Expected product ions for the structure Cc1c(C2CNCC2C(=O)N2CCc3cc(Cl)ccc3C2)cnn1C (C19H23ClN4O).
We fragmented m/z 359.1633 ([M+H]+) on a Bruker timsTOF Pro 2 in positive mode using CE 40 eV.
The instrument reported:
+++ over 30%: 109.077 [C6H9N2+], 138.103 [C7H12N3+], 150.103 [C8H12N3+], 163.087 [C9H11N2O+]. ++ 5 to 30%: 96.045 [C5H6NO+], 121.076 [C7H9N2+], 123.092 [C7H11N2+], 135.092 [C8H11N2+], 165.103 [C9H13N2O+], 166.042 [C9H9ClN+], 168.058 [C9H11ClN+], 180.058 [C10H11ClN+], 192.113 [C10H14N3O+], 194.038 [C10H9ClNO+], 234.069 [C13H13ClNO+], 330.138 [C18H21ClN3O+].
Collision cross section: 191.1
